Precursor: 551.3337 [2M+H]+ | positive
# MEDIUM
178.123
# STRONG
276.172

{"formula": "C15H21N3O2", "rdbe": "7", "smiles": "Cc1nocc1NC(=O)N1CC2CC3CC(C2)CC1C3", "instrument": "Bruker timsTOF Pro 2", "collision_energy": "40 eV", "ccs": "232.7"}
